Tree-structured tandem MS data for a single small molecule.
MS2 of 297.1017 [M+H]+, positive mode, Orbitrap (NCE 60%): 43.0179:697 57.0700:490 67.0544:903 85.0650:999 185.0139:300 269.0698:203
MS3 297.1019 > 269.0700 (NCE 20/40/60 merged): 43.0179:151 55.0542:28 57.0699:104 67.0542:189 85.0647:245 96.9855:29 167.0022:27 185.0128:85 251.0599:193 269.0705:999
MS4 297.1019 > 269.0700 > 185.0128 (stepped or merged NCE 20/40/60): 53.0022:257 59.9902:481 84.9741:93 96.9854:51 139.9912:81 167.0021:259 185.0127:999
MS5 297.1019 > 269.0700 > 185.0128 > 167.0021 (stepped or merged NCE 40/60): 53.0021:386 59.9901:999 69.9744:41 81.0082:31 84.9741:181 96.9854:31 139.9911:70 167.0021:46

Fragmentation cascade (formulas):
C12H17N4O3S+ -(C2H4)-> C10H13N4O3S+ -(C5H8O)-> C5H5N4O2S+ -(H2O)-> C5H3N4OS+
Which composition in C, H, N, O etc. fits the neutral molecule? C12H16N4O3S
Proposed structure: CCOC(=O)c1ncn2nc(NCC3CCCO3)sc12
